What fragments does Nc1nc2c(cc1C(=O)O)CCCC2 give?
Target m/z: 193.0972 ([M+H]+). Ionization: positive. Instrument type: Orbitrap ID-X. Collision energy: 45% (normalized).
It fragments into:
105.0447:44 119.0604:15 120.0808:8 130.0651:8 147.0917:43 165.1023:6 175.0867:100 193.0973:4
